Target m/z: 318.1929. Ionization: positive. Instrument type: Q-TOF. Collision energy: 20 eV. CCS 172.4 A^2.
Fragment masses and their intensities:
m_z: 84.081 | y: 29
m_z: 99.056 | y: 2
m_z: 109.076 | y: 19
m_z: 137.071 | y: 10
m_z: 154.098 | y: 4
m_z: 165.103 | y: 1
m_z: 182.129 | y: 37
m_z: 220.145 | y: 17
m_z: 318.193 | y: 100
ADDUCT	[M+H]+
NEUTRAL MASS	317.1852
PRECURSOR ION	C16H24N5O2+
FRAGMENTS	220.145 C12H18N3O+; 182.129 C9H16N3O+; 137.071 C7H9N2O+; 109.076 C6H9N2+; 84.081 C5H10N+
FORMULA	C16H23N5O2
RDBE	8
GROUPS	amide; pyrazole
SMILES	Cc1c(CC(=O)NC2CCCC2Oc2cnn(C)c2)cnn1C
NAME	2-(1,5-dimethyl-1H-pyrazol-4-yl)-N-[(1S,2R)-2-[(1-methyl-1H-pyrazol-4-yl)oxy]cyclopentyl]acetamide
